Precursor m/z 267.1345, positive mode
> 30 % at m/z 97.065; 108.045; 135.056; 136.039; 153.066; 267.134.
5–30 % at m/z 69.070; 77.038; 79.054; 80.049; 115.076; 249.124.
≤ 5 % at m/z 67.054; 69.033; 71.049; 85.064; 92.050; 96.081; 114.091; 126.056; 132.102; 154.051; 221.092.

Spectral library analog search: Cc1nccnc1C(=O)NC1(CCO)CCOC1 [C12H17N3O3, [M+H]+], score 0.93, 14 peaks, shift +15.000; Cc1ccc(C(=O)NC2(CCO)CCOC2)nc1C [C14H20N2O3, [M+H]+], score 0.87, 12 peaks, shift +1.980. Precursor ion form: [M+H]+. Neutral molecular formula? C13H18N2O4. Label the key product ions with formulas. 153.066 C7H9N2O2+, 136.039 C7H6NO2+, 135.056 C7H7N2O+, 115.076 C6H11O2+, 108.045 C6H6NO+, 97.065 C6H9O+, 80.049 C5H6N+, 79.054 C6H7+. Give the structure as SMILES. C1COCC1(CCO)NC(=O)c1ncc(C)cc1O. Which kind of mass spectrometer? Bruker timsTOF Pro 2. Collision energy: 20/40/60 eV combined. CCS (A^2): 158.3.
